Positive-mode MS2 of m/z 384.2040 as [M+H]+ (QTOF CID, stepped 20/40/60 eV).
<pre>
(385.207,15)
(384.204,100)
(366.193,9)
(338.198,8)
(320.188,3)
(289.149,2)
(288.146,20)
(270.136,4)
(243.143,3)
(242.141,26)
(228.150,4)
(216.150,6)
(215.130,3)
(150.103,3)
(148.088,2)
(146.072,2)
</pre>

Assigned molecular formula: C20H25N5O3
Inferred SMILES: O=C(O)c1cccc(N2CCCC(c3n[nH]cc3NC(=O)C3CCCC3)C2)n1
Assigned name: 6-[3-(4-cyclopentaneamido-1H-pyrazol-3-yl)piperidin-1-yl]pyridine-2-carboxylic acid
